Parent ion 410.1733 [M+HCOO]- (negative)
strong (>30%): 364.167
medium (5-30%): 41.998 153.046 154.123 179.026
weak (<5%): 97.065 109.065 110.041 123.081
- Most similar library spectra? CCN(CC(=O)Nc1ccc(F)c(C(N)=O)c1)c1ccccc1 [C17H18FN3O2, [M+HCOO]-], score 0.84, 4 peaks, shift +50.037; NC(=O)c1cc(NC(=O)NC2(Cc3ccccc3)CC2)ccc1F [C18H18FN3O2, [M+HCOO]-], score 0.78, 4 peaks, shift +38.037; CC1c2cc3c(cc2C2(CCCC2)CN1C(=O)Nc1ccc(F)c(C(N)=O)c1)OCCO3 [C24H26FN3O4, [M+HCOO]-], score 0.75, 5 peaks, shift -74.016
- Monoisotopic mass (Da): 365.1751
- Elemental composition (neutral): C18H24FN3O4
- Major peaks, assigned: 364.167 C18H23FN3O4-; 154.123 C9H16NO-; 123.081 C8H11O-; 109.065 C7H9O-; 41.998 CNO-
- What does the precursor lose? CH2O2 (formic acid from the adduct) to 364.167
- Annotation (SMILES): NC(=O)c1cc(NC(=O)N2CCOCC2C2CCCCC2O)ccc1F
- Instrument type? Orbitrap ID-X
- CE: merged NCE 15/20/60
